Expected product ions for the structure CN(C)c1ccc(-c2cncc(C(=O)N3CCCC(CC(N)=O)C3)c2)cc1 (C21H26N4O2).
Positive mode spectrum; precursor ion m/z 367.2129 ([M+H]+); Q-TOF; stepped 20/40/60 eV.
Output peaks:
- Low [below 5%]: 153.058 / 156.081 / 168.082 / 169.088 / 195.093 / 196.100
- Mid [5-30%]: 154.066 / 170.097 / 181.077 / 182.085
- High [above 30% of base peak]: 197.108 / 225.103 / 367.214
Ion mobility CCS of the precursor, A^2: 196.0
